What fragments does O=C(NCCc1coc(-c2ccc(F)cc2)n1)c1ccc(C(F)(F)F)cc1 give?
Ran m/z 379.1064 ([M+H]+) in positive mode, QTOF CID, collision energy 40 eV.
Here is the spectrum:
{69.033, 0.25}; {109.045, 0.03} C7H6F+; {121.045, 0.03}; {122.040, 0.54}; {123.024, 0.04}; {135.061, 0.13}; {145.026, 0.11} C7H4F3+; {148.056, 0.03} C9H7FN+; {162.072, 0.22}; {173.021, 0.51}; {178.067, 0.04} C10H9FNO+; {190.067, 1.00}.
Ion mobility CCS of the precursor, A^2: 186.2
